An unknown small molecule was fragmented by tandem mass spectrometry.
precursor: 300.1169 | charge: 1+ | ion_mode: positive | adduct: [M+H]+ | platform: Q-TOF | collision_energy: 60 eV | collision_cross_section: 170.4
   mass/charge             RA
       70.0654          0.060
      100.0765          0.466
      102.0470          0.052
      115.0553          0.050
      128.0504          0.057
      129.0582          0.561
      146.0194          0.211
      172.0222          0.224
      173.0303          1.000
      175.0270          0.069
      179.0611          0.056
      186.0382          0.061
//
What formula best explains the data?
C16H17N3OS
SMILES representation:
c1ccc2c(-c3csc(CN4CCOCC4)n3)c[nH]c2c1
Exam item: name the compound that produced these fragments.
3-{2-[(morpholin-4-yl)methyl]-1,3-thiazol-4-yl}-1H-indole
